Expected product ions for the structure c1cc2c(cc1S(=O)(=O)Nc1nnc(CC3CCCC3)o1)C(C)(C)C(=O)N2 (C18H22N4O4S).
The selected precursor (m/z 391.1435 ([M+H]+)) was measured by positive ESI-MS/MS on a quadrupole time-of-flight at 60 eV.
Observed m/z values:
- Large, above 30% of base peak: 117.058 [C8H7N+] 132.081 [C9H10N+] 145.053 148.077 [C9H10NO+] 160.077 [C10H10NO+]
- Medium, 5-30%: 90.047 91.055 105.071 115.055 [C9H7+] 120.081 [C8H10N+] 130.066 [C9H8N+] 131.073 [C9H9N+] 133.053 176.072
- Small, below 5%: 77.040 [C6H5+] 79.055 103.055 104.050 105.058 188.083
CCS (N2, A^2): 200.8
